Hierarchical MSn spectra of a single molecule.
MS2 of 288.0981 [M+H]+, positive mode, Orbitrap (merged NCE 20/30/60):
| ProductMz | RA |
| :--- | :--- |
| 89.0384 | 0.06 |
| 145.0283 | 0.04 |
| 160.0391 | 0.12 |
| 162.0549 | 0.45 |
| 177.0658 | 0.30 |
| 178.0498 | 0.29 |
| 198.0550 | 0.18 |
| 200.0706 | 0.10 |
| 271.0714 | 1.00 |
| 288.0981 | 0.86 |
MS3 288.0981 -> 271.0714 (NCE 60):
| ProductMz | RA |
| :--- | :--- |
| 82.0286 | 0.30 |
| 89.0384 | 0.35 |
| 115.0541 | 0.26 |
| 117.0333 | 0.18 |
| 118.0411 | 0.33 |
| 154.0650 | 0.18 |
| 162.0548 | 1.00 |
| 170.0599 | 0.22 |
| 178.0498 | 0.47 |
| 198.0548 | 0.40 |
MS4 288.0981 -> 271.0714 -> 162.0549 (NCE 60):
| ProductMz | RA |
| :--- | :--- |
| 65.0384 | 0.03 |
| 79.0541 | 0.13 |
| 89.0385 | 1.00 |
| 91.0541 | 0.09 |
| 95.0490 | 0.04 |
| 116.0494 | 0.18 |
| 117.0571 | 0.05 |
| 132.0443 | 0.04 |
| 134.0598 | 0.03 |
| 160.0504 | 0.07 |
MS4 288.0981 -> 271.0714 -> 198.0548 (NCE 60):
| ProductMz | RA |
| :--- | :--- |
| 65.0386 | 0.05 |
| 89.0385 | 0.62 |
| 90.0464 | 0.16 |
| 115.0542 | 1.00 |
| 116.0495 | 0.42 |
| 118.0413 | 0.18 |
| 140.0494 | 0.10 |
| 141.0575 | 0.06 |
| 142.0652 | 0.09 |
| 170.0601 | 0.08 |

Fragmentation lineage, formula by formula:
C14H14N3O4+ -(H3N)-> C14H11N2O4+ -(C5H3NO2)-> C9H8NO2+
C14H14N3O4+ -(H3N)-> C14H11N2O4+ -(C2H3NO2)-> C12H8NO2+
formula	C14H13N3O4
smiles	c12c(CN)cccc1C(=O)N(C1CCC(=O)NC1=O)C2=O
